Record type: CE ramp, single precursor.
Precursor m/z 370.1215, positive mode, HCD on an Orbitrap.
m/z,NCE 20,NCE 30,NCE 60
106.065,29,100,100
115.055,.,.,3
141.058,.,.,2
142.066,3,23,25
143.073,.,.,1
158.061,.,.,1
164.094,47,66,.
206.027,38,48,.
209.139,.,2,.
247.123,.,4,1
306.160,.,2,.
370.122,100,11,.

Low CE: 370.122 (C19H20N3O3S+) most intense. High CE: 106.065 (C7H8N+) most intense.
Adduct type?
[M+H]+
Which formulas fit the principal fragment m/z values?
206.027 C10H8NO2S+, 164.094 C9H12N2O+, 142.066 C10H8N+, 106.065 C7H8N+
Neutral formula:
C19H19N3O3S
Propose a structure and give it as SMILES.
CNC(=O)Cc1ccc(NS(=O)(=O)c2c(C)ccc3cccnc23)cc1
